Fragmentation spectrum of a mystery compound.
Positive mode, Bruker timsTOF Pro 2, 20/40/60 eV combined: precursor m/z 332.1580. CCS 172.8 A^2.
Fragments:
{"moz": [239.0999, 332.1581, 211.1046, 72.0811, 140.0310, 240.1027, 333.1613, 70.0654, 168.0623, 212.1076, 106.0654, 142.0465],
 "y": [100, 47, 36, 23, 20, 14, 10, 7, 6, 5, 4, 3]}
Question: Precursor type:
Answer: [M+H]+
Question: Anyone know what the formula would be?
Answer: C18H19F2N3O
Question: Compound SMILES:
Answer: c1cc(F)c(N2CCC(N(C)CCc3ccccn3)C2=O)c(F)c1
